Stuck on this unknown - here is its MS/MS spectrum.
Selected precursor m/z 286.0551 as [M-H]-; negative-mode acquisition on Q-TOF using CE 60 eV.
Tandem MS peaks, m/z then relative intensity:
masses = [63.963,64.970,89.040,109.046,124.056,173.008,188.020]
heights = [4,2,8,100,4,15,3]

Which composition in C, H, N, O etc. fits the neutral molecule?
C12H14FNO4S
Predicted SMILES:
Cc1cc(F)ccc1S(=O)(=O)N1CCC(C(=O)O)C1
Structure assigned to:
1-(4-fluoro-2-methylbenzenesulfonyl)pyrrolidine-3-carboxylic acid
